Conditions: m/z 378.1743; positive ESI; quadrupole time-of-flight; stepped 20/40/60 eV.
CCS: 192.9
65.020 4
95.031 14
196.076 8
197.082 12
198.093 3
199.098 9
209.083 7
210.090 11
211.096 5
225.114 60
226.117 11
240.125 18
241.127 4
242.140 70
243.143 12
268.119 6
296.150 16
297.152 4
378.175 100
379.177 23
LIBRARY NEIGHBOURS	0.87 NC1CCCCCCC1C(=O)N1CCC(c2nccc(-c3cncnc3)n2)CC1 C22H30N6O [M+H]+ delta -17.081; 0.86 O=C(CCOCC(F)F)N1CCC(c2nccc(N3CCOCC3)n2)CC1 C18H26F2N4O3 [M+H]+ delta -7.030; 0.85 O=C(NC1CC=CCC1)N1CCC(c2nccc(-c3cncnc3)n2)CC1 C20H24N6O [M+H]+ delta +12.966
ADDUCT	[M+H]+
FORMULA	C18H21F2N5O2
PRECURSOR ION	C18H22F2N5O2+
FRAGMENTS	296.150 C16H18N5O+; 242.140 C13H16N5+; 240.125 C13H14N5+; 225.114 C13H13N4+; 209.083 C12H9N4+; 199.098 C11H11N4+; 197.082 C11H9N4+; 95.031 C3H5F2O+
RDBE	10
SMILES	O=C(CCOCC(F)F)N1CCC(c2nccc(-c3cncnc3)n2)CC1
